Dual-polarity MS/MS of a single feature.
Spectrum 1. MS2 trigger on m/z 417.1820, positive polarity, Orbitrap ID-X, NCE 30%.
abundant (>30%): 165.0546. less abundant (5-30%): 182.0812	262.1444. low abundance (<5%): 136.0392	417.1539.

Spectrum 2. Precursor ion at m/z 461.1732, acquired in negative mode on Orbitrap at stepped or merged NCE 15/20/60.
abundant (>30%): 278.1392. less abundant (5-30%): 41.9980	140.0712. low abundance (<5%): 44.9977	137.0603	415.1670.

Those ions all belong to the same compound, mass 416.1747 from 417.1820 as [M+H]+; 416.1750 from 461.1732 as [M+HCOO]-.
formula	C22H25FN2O5
fragments	from the [M+H]+ precursor, 182.0812 C9H12NO3+; 165.0546 C9H9O3+
smiles	COc1ccc(C(=O)NC2CCCC(OC(=O)Nc3ccc(F)cc3)C2)c(OC)c1
